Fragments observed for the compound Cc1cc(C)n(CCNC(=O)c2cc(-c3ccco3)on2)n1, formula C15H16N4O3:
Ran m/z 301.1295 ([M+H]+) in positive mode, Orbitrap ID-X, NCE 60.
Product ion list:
(45.033 481), (65.038 36), (70.028 135) C3H4NO+, (78.033 80) C5H4N+, (93.033 75), (95.012 485), (97.076 474) C5H9N2+, (105.044 502) C6H5N2+, (106.028 273) C6H4NO+, (123.024 32), (123.091 89) C7H11N2+, (133.039 67) C7H5N2O+, (134.023 38) C7H4NO2+, (152.034 29), (161.034 935) C8H5N2O2+, (162.018 41) C8H4NO3+, (166.097 29) C8H12N3O+, (180.029 999), (205.061 327) C10H9N2O3+
